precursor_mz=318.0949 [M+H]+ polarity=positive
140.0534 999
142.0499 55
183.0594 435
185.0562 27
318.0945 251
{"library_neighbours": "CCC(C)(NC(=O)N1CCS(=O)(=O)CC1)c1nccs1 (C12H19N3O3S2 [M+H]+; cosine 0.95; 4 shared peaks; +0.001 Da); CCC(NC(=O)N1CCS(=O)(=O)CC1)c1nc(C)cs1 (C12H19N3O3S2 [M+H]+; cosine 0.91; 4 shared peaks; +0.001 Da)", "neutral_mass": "317.0868", "candidate_formulas": "C12H11N7O4 (+1.2 ppm), C12H19N3O3S2 (+2.6 ppm), C10H21FNO5PS (+4.5 ppm), C11H15N3O8 (+5.4 ppm), C12H16FN3O4S (+9.7 ppm); 56 CHNOPSFCl formulas within 10 ppm", "formula": "C12H19N3O3S2", "fragments": "183.0594 C8H11N2OS+, 140.0534 C7H10NS+", "smiles": "Cc1csc(C(C)(C)NC(=O)N2CCS(=O)(=O)CC2)n1", "instrument": "Bruker timsTOF Pro 2", "collision_energy": "20 eV", "ccs": "166.1"}
